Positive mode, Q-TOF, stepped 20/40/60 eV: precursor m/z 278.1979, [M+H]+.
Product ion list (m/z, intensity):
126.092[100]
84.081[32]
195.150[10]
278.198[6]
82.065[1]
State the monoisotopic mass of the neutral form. 277.1903
Precursor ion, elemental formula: C14H24N5O+
Fragment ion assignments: 195.150 C11H19N2O+, 126.092 C7H12NO+, 84.081 C5H10N+
Suggest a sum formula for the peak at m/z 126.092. C7H12NO+
Q: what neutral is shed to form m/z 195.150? C3H5N3
Candidate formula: C14H23N5O
What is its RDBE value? 6
Which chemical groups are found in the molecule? amide; tertiary amine; pyrrolidine
Compound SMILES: CC(=O)N(CC1CCCN1Cc1ncnn1C)C1CC1
What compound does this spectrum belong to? N-cyclopropyl-N-({1-[(1-methyl-1H-1,2,4-triazol-5-yl)methyl]pyrrolidin-2-yl}methyl)acetamide
